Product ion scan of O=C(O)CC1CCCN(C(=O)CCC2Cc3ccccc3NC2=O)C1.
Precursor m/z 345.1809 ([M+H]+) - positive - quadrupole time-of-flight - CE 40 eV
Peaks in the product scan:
faint: 146.098 [C10H12N+]. moderate: 126.092 [C7H12NO+] 132.045 [C8H6NO+] 144.102 [C7H14NO2+] 146.060 [C9H8NO+] 158.061 [C10H8NO+] 202.087 [C12H12NO2+]. intense: 174.092 [C11H12NO+].
